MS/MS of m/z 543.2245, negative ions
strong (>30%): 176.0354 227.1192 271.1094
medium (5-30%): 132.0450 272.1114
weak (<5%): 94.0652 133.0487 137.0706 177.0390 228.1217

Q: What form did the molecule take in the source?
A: [2M-H]-
Q: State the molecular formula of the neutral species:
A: C15H16N2O3
Q: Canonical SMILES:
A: Cc1ccc(NC(=O)C2(C#N)CCCC2)cc1C(=O)O
Q: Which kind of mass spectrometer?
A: Bruker timsTOF Pro 2
Q: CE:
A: 20/40/60 eV combined
Q: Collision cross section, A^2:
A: 236.4
